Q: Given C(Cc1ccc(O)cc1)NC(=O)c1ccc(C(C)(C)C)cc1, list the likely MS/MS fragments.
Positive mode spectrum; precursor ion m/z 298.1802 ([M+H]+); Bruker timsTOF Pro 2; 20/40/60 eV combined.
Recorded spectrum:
intense [over 30%]: 121.065 [C8H9O+], 161.097 [C11H13O+], 298.181 [C19H24NO2+]
moderate [5 to 30%]: 77.039 [C6H5+], 91.055 [C7H7+], 93.070 [C7H9+], 103.055 [C8H7+], 105.070 [C8H9+], 118.078 [C9H10+], 146.073 [C10H10O+]
faint [up to 5%]: 117.070 [C9H9+], 133.102 [C10H13+]
CCS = 179.4
